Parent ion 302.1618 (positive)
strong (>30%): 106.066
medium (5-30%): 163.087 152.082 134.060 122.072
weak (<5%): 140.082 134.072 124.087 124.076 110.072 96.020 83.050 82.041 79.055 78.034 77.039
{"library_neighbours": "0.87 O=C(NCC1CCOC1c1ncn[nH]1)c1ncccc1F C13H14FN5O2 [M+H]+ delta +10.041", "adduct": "[M+H]+", "candidate_formulas": "C12H20FN5O3 (-1.6 ppm), C15H19N5O2 (+2.2 ppm), C11H24FNO7 (+2.8 ppm), C14H24ClN3O2 (-3.9 ppm); 22 CHNOPSFCl formulas within 10 ppm", "formula": "C15H19N5O2", "groups": "amide; pyridine", "smiles": "CCc1cccnc1C(=O)NCC1CCOC1c1ncn[nH]1", "instrument": "Bruker timsTOF Pro 2", "collision_energy": "40 eV", "ccs": "170.7"}
